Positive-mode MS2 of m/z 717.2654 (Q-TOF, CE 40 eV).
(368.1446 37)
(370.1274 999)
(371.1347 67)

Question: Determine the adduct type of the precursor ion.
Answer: [2M+Na]+
Question: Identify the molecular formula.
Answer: C19H17N5O2
